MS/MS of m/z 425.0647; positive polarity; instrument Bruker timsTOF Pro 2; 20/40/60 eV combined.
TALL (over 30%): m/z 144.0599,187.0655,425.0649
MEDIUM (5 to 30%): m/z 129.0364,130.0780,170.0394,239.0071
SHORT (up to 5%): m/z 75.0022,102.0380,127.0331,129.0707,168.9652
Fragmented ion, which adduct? [M+H]+. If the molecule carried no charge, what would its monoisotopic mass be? 424.0569. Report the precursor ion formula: C17H22BrN4O2S+. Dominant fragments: 239.0071 C11H12BrO+; 187.0655 C6H11N4OS+; 170.0394 C6H8N3OS+; 144.0599 C5H10N3S+; 130.0780 C10H10+. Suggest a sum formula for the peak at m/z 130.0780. C10H10+. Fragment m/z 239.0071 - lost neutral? C6H10N4OS. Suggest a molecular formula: C17H21BrN4O2S. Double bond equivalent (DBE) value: 9. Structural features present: urea; benzene ring; aryl bromide. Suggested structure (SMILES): CC(C)c1nnc(NC(=O)NC2(c3cccc(Br)c3)CCOCC2)s1.
